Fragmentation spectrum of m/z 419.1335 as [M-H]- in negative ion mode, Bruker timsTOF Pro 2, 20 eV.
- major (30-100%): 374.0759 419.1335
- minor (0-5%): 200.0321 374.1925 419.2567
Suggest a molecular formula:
C20H19F3N4O3
Main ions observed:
374.0759 C18H11F3N3O3-
What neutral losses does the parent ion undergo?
C2H7N (dimethylamine or ethylamine) to 374.0759
Proposed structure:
CN(C)C(=O)Nc1cccc(CNC(=O)c2cc3c(OC(F)(F)F)cccc3[nH]2)c1
